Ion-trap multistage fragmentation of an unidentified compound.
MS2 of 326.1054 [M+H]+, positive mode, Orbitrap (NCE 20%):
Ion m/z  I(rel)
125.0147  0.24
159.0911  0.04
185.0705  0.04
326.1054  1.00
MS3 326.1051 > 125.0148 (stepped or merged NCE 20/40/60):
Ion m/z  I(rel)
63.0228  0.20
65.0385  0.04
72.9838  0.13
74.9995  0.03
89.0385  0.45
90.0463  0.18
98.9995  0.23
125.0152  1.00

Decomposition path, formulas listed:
C18H17ClN3O+ -(C11H11N3O)-> C7H6Cl+
Formula: C18H16ClN3O
Smiles: Cc1cc(C(=O)NCc2ccc(Cl)cc2)n(-c2ccccc2)n1
Name: N-[(4-CHLOROPHENYL)METHYL]-3-METHYL-1-PHENYL-1H-PYRAZOLE-5-CARBOXAMIDE
